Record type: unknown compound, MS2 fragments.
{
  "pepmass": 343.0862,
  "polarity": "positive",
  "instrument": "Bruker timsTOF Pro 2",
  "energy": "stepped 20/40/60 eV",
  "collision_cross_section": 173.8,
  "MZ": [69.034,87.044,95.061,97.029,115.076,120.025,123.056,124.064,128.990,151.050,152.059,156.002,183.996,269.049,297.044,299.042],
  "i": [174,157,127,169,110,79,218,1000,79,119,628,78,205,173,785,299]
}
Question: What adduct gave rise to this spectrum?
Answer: [M+H]+
Question: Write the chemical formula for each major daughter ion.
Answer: 297.044 C13H11ClFN2O3+, 269.049 C12H11ClFN2O2+, 124.064 C6H8N2O+, 97.029 C5H5O2+, 69.034 C4H5O+
Question: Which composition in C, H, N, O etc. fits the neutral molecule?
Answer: C15H16ClFN2O4
Question: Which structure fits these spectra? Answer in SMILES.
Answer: CCOC1(c2nnc(COc3ccc(F)cc3Cl)o2)CCOC1
